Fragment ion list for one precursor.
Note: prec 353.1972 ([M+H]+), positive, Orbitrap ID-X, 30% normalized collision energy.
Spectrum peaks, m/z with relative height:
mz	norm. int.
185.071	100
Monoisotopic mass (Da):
352.1899
Precursor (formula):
C20H25N4O2+
Assign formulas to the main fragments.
185.071 C11H9N2O+
What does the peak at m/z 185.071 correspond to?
C11H9N2O+
Which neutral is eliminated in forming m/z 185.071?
C9H16N2O
Neutral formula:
C20H24N4O2
Number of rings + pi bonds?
11
Which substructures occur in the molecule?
amide, benzene ring, piperidine, pyrazole
Please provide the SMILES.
Cc1cnn(-c2ccc(C(=O)N3CCC(NC(=O)C4CC4)CC3)cc2)c1
Identified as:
N-{1-[4-(4-methyl-1H-pyrazol-1-yl)benzoyl]piperidin-4-yl}cyclopropanecarboxamide
